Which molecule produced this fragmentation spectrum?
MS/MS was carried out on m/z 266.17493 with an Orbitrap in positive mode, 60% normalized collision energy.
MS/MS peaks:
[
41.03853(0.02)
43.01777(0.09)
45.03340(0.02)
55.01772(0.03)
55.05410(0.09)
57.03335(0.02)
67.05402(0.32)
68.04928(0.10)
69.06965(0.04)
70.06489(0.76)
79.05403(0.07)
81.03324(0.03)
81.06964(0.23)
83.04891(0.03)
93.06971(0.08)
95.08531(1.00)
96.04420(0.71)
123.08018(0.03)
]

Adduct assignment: [M+H-H2O]+. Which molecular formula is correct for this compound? C15H25NO4. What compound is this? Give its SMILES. CC(C(=O)CCCCC(O)C(C)O)C(=O)N1C=CCC1.
